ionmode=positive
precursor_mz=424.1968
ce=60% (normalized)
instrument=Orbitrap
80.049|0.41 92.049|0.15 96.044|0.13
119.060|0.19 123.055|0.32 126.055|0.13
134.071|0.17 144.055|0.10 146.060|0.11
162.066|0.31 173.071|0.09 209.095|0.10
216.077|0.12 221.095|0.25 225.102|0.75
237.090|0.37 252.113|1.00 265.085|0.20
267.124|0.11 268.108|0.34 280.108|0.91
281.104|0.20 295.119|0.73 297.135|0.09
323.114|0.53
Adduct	[M+H]+
Formula	C22H25N5O4
Smiles	COc1ccc(-c2cc3nc4c(c(=O)n3[nH]2)CCN(C(=O)NCC2CCCO2)C4)cc1
